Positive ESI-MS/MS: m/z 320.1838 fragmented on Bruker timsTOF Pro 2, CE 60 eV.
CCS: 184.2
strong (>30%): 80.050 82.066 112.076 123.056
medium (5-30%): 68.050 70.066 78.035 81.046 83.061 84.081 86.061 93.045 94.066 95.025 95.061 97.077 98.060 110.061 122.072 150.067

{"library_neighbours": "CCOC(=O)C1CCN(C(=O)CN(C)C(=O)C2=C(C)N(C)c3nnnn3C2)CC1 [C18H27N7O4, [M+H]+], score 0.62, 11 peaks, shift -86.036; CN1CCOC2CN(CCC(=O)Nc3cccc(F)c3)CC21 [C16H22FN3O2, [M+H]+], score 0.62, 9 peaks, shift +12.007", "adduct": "[M+H]+", "candidate_formulas": "C9H24F3N7S (-0.2 ppm), C14H21N7O2 (+2.7 ppm), C18H25NO4 (-5.7 ppm), C15H26FNO5 (-9.3 ppm), C19H21N5 (-9.9 ppm); 24 CHNOPSFCl formulas within 10 ppm", "formula": "C14H21N7O2", "fragments": "123.056 C6H7N2O+, 112.076 C6H10NO+, 110.061 C6H8NO+, 97.077 C5H9N2+, 93.045 C5H5N2+, 82.066 C5H8N+, 81.046 C4H5N2+, 80.050 C5H6N+", "groups": "amide; tertiary amine; morpholine; pyrrolidine", "smiles": "CC1=C(C(=O)N2CC3OCCN(C)C3C2)Cn2nnnc2N1C"}
